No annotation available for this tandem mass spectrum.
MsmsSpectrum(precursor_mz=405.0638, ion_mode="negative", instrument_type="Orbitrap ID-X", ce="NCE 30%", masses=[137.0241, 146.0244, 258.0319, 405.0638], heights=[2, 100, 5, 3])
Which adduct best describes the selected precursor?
[M-H]-
Molecule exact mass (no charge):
406.0720
Give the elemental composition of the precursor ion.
C22H14ClN2O4-
Major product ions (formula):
258.0319 C14H9ClNO2-, 146.0244 C8H4NO2-
Formula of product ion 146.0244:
C8H4NO2-
What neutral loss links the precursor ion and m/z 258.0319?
C8H5NO2
What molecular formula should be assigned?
C22H15ClN2O4
Ring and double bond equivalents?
16
Identify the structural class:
Anilides
What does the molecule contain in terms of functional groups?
amide; imide; phenol; benzene ring; aryl chloride
Structure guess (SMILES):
O=C(Nc1ccc(Cl)cc1CN1C(=O)c2ccccc2C1=O)c1ccccc1O
What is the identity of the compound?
CPPHA
